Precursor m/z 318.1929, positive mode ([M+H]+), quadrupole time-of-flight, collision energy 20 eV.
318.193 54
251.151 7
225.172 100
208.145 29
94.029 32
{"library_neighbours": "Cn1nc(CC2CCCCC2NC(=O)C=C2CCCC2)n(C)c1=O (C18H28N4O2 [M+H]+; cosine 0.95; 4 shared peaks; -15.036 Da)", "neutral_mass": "317.1852", "formula": "C16H23N5O2", "smiles": "Cn1nc(CC2CCCCC2NC(=O)c2cc[nH]c2)n(C)c1=O"}
